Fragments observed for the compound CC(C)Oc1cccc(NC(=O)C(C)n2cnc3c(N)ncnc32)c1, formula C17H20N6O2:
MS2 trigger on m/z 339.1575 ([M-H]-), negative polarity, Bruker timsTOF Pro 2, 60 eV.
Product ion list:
92.0251	10
107.0363	41
134.0469	100	C5H4N5-
Collision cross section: 191.0
